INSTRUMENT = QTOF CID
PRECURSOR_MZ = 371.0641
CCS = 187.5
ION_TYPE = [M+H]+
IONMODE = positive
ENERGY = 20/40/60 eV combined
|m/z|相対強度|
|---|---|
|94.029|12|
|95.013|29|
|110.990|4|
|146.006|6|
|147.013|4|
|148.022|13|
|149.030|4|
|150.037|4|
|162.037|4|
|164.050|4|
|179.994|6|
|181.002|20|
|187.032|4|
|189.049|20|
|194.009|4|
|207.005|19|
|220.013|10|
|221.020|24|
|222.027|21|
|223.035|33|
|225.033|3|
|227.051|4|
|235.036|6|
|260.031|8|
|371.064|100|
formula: C17H14N4O2S2
smiles: Cc1nc(SCc2noc(-c3ccco3)n2)c2c3c(sc2n1)CCC3
